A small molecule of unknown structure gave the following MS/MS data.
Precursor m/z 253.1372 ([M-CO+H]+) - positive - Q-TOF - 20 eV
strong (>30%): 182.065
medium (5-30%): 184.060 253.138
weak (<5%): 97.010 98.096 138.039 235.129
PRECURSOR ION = C13H21N2OS+
FORMULA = C14H20N2O2S
GROUPS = amide, lactam, piperazine, thiophene
SMILES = CC(C)C1C(=O)NCCN1C(=O)CCc1ccsc1
